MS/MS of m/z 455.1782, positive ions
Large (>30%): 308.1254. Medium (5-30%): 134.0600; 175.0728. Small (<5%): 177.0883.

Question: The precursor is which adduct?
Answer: [M+H]+
Question: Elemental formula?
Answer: C20H22N8O5
Question: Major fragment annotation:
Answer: 308.1254 C15H14N7O+, 175.0728 C7H7N6+, 134.0600 C8H8NO+
Question: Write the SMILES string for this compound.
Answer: CN(Cc1cnc2nc(N)nc(N)c2n1)c1ccc(C(=O)NC(CCC(=O)O)C(=O)O)cc1
Question: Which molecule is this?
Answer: methotrexate
Question: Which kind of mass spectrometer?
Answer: Orbitrap ID-X
Question: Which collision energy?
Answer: NCE 30
